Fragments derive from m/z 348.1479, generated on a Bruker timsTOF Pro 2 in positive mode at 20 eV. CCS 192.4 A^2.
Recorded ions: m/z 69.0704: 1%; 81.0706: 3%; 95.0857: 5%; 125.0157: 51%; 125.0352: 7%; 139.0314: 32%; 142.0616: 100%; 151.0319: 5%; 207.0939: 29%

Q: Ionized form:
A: [M+H]+
Q: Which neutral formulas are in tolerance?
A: C18H22ClN3O2 (+1.6 ppm), C11H25NO11 (-6.2 ppm), C14H28Cl2FNO3 (-6.9 ppm), C10H23ClFN5O5 (+9.9 ppm); 64 CHNOPSFCl formulas within 10 ppm
Q: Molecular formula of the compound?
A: C18H22ClN3O2
Q: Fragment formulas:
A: 142.0616 C5H8N3O2+, 139.0314 C8H8Cl+, 125.0157 C7H6Cl+
Q: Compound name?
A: N-[(3-chlorophenyl)(cyclohexyl)methyl]-2-(5-methyl-1,3,4-oxadiazol-2-yl)acetamide
Q: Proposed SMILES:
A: Cc1nnc(CC(=O)NC(c2cccc(Cl)c2)C2CCCCC2)o1
